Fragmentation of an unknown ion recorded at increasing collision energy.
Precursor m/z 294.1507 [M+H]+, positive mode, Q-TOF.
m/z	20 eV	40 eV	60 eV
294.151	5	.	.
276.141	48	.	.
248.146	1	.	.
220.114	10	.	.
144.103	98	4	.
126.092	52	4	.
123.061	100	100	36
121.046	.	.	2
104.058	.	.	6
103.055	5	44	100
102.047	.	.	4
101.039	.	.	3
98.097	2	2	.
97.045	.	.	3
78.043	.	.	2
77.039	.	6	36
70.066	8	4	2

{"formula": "C16H20FNO3", "name": "3-[N-cyclopropyl-2-(2-fluorophenyl)propanamido]-2-methylpropanoic acid", "smiles": "CC(CN(C(=O)C(C)c1ccccc1F)C1CC1)C(=O)O"}
